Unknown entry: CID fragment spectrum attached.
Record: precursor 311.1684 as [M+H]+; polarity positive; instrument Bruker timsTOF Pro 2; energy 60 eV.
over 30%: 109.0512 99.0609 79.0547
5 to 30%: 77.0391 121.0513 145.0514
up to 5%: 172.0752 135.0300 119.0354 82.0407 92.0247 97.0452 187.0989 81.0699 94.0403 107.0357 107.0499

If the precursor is [M+H]+, then M = 311.1684 - 1.0073 = 310.1611 Da.
formula_candidates=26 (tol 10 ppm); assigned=C15H20F2N4O; error=+2.0 ppm; rdbe=7
Major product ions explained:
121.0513 C5H5N4+, loss of C10H16F2O
109.0512 C4H5N4+, loss of C11H16F2O
99.0609 C6H8F+, loss of C9H13FN4O
79.0547 C6H7+, loss of C9H14F2N4O
77.0391 C6H5+, loss of C9H16F2N4O
For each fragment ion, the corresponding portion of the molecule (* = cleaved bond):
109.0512 *Nc1nn(*)cc1C#N
Confirmed: CC(C)(C)n1cc(C#N)c(NC(=O)C2CCC(F)(F)CC2)n1 (C15H20F2N4O).
